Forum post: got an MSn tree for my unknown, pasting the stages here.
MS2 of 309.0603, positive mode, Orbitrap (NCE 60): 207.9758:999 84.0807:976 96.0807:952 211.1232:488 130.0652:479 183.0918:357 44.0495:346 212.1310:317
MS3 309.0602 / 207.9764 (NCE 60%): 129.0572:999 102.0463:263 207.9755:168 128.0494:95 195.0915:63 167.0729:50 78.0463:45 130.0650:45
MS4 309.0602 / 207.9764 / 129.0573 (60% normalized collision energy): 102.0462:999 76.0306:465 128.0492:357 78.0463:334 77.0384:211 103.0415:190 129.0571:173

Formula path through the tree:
C14H18BrN2O+, minus C5H11NO gives C9H7BrN+, minus Br gives C9H7N+
- What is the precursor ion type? [M+H]+
- Assigned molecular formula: C14H17BrN2O
- Identify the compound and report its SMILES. CN1CCCC1C(O)c1c[nH]c2ccc(Br)cc12
